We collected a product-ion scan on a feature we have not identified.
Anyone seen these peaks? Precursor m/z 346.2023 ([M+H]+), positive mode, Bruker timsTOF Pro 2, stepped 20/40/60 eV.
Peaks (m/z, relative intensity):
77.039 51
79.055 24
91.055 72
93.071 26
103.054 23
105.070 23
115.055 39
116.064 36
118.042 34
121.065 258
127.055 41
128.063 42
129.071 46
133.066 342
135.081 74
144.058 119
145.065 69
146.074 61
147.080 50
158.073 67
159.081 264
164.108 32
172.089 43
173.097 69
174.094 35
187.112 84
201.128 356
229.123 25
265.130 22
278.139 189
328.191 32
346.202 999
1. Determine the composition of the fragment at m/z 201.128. C14H17O+
2. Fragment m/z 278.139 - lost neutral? C5H8
3. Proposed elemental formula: C20H27NO4
4. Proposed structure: c1cc(OC)ccc1C1(C(=O)N(C)C2COCC2O)CC2(CCC2)C1
